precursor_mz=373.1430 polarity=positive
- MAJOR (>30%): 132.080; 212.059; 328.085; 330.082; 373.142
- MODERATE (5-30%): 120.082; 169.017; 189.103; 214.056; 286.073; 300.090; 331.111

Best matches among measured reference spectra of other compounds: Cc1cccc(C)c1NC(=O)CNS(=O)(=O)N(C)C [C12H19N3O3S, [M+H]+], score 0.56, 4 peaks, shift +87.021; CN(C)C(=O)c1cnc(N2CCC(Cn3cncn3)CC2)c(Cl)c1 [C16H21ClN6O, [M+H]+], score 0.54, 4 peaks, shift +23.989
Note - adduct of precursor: [M+H]+
Give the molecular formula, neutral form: C19H21ClN4O2
Any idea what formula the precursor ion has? C19H22ClN4O2+
Compound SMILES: CC(=O)Nc1ccc2c(c1)CN(c1ncc(C(=O)N(C)C)cc1Cl)CC2
Which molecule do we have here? 5-chloro-6-(7-acetamido-1,2,3,4-tetrahydroisoquinolin-2-yl)-N,N-dimethylpyridine-3-carboxamide
Which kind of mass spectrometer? Bruker timsTOF Pro 2
Collision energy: stepped 20/40/60 eV
CCS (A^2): 181.3
